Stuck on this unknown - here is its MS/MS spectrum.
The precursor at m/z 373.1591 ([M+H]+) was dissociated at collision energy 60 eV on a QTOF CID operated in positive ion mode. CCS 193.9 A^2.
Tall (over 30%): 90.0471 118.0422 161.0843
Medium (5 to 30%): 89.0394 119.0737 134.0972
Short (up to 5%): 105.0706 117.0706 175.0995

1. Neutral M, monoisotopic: 372.1508
2. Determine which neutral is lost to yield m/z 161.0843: C10H14NO2S
3. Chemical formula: C20H24N2O3S
4. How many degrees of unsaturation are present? 10
5. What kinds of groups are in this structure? amide; tertiary amine; benzene ring; piperazine
6. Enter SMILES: CN1CCN(C(=O)c2ccc(CS(C)(=O)=O)cc2)C(c2ccccc2)C1
